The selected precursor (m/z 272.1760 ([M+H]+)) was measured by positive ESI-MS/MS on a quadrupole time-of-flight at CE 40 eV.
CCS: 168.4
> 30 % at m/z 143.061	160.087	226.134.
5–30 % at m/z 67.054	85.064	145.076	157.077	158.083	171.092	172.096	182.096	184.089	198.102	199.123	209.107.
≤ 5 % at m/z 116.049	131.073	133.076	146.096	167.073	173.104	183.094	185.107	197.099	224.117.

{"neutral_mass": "271.1685", "formula": "C16H21N3O", "groups": "benzene ring, pyrimidine", "smiles": "CCOC1CCCC1Nc1ncnc2ccc(C)cc12", "name": "rac-N-[(1R,2R)-2-ethoxycyclopentyl]-6-methylquinazolin-4-amine"}
